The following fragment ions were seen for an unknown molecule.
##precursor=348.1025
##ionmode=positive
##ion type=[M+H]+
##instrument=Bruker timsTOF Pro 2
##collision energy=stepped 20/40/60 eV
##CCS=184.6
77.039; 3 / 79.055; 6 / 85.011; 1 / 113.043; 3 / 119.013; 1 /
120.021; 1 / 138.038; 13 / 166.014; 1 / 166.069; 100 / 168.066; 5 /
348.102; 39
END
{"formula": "C16H17N3O4S", "smiles": "O=C(NCCc1nc2c(s1)CCCC2)c1ccc([N+](=O)[O-])c(O)c1"}
